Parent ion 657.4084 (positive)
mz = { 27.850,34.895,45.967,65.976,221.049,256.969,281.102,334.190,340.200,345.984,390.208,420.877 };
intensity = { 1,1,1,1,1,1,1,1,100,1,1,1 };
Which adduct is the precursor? [2M+Na]+. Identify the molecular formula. C18H27N3O2. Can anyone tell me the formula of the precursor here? C36H54N6NaO4+. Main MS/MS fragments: 340.200 C18H27N3NaO2+. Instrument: Bruker timsTOF Pro 2. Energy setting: 20 eV. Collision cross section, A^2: 270.1.
